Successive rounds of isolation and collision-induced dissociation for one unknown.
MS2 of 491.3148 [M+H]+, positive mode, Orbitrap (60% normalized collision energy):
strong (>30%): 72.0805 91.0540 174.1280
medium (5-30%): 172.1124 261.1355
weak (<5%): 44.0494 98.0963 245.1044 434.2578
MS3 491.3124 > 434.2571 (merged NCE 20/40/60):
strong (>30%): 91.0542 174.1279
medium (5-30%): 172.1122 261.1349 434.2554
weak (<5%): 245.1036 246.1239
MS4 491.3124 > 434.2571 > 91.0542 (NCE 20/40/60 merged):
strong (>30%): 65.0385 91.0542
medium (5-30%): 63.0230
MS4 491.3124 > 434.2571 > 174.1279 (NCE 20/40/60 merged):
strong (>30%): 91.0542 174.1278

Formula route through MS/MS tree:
C28H39N6O2+ -(C3H7N)-> C25H32N5O2+ -(C18H25N5O2)-> C7H7+
C28H39N6O2+ -(C3H7N)-> C25H32N5O2+ -(C13H16N4O2)-> C12H16N+
FORMULA	C28H38N6O2
CLASS	Piperidines / Benzylpiperidines
SMILES	COc1cc2nc(N3CCCN(C)CC3)nc(NC3CCN(Cc4ccccc4)CC3)c2cc1OC
